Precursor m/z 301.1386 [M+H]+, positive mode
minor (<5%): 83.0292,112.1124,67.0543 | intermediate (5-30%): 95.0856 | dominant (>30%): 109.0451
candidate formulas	C14H21FN2O2S (+1.8 ppm), C16H22ClFO2 (+7.0 ppm), C11H23Cl2FN4 (+9.8 ppm); 36 CHNOPSFCl formulas within 10 ppm
formula	C14H21FN2O2S
precursor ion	C14H22FN2O2S+
smiles	C1CCC(NS(=O)(=O)Cc2cccc(F)c2)C(CN)C1
instrument	Bruker timsTOF Pro 2
collision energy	40 eV
ccs	167.8
